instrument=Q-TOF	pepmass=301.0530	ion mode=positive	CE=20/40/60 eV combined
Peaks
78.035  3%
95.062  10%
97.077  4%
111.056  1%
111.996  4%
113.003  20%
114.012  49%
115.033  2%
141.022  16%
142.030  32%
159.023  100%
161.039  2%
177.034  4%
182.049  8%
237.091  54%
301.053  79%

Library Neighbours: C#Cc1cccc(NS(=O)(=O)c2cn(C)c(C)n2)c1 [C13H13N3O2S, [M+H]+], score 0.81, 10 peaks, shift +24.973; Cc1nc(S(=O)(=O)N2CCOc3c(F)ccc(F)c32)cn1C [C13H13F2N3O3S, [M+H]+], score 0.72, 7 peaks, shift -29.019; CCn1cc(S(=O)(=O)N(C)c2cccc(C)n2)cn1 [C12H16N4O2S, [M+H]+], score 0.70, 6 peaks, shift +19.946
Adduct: [M+H]+
Formula: C11H13ClN4O2S
Smiles: Cc1nc(S(=O)(=O)N(C)c2ccc(Cl)cn2)cn1C
